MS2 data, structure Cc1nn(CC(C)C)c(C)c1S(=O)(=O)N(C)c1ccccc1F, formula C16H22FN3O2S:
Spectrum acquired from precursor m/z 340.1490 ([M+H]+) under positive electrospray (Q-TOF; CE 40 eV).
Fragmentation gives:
peak 152.1312 100 "C9H16N2+" / peak 125.0638 85 / peak 124.0560 32 "C7H7FN+" / peak 159.0227 32 / peak 96.0685 26 "C5H8N2+" / peak 109.0764 25 "C6H9N2+" / peak 284.0868 15 "C12H15FN3O2S+" / peak 137.1079 8 / peak 95.0609 6 "C5H7N2+" / peak 161.0385 4 / peak 215.0847 4 "C9H15N2O2S+" / peak 111.0535 4 / peak 141.0121 3 "C5H5N2OS+" / peak 77.0392 2
Ion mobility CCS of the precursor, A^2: 173.2
